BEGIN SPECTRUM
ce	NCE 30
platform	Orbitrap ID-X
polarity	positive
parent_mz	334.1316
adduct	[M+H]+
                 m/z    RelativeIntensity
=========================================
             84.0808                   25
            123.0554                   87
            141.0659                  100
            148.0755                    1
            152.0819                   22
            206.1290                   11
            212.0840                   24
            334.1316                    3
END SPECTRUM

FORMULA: C17H20ClN3O2
RDBE: 9
GROUPS: amide, benzene ring, piperidine, pyrazole, aryl chloride
SMILES: Cc1[nH]nc(C(=O)N2CCC(Oc3ccccc3Cl)CC2)c1C
